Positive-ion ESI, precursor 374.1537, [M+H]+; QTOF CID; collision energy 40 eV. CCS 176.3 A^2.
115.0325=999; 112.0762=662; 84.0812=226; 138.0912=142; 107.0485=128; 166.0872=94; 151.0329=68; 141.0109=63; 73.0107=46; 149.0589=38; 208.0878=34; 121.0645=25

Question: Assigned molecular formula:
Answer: C19H23N3O3S
Question: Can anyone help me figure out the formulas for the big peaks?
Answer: 166.0872 C9H12NO2+, 151.0329 C7H7N2S+, 141.0109 C5H5N2OS+, 138.0912 C8H12NO+, 115.0325 C4H7N2S+, 112.0762 C6H10NO+, 107.0485 C7H7O+, 84.0812 C5H10N+
Question: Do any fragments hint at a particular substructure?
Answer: 84.0812 = tetrahydropyridinium (piperidine type)
Question: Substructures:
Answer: amide, benzene ring, piperidine, thiazole
Question: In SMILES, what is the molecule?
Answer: Cc1cnc(NC(=O)C2CCN(C(=O)CCOc3ccccc3)CC2)s1
